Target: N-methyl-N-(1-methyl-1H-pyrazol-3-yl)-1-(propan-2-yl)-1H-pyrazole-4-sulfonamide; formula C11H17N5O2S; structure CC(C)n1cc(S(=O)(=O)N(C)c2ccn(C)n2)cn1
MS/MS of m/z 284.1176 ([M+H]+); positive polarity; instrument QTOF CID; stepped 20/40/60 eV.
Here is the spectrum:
81.0447 11 C4H5N2+
82.0526 8 C4H6N2+
83.0604 10 C4H7N2+
93.0448 4 C5H5N2+
96.0556 3 C4H6N3+
110.0717 100 C5H8N3+
242.0713 3 C8H12N5O2S+
284.1184 37 C11H18N5O2S+
